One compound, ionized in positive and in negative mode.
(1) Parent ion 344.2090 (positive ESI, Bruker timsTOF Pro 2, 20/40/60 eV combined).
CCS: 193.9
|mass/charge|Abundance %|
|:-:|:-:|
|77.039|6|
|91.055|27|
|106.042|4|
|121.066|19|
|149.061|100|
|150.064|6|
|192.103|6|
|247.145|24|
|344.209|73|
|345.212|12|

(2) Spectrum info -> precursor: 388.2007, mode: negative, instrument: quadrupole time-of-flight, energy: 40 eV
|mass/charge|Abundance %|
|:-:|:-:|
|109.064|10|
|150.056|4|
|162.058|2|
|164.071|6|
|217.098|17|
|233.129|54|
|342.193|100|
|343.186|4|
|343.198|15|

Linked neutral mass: 343.2017 from 344.2090 as [M+H]+, 343.2025 from 388.2007 as [M+HCOO]-
FORMULA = C18H25N5O2
FRAGMENTS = from the [M+HCOO]- precursor, 342.193 C18H24N5O2-; 233.129 C13H17N2O2-; 217.098 C12H13N2O2-; 164.071 C9H10NO2-; 109.064 C7H9O-
SMILES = CCc1nc(CN2CCN(C(=O)c3ccc(C)c(OC)c3)CC2)n[nH]1
NAME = 1-[(5-ethyl-1H-1,2,4-triazol-3-yl)methyl]-4-(3-methoxy-4-methylbenzoyl)piperazine
